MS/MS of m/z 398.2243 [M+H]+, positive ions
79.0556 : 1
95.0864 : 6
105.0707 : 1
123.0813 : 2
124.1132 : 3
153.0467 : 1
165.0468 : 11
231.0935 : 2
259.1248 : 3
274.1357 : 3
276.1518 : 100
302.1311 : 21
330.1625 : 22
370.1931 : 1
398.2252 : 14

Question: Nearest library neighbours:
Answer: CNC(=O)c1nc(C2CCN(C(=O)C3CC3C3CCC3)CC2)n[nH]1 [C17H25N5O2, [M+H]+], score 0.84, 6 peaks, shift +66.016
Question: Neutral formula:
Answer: C23H28FN3O2
Question: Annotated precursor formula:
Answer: C23H29FN3O2+
Question: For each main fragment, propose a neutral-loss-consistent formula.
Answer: 330.1625 C18H21FN3O2+, 302.1311 C16H17FN3O2+, 276.1518 C15H19FN3O+, 165.0468 C8H6FN2O+, 95.0864 C7H11+
Question: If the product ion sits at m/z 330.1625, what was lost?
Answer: C5H8
Question: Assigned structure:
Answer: O=C(C1CC1C1CCC1)N1CCC2(CC1)CCN(c1nc3cc(F)ccc3o1)C2
Question: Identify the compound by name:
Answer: rac-8-[(1R,2S)-2-cyclobutylcyclopropanecarbonyl]-2-(5-fluoro-1,3-benzoxazol-2-yl)-2,8-diazaspiro[4.5]decane
Question: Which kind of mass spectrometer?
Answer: Bruker timsTOF Pro 2
Question: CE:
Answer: 40 eV
Question: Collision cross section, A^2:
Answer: 196.6
